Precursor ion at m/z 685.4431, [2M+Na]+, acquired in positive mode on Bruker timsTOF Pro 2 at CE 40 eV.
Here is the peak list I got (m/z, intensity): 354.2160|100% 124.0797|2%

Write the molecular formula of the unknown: C19H29N3O2
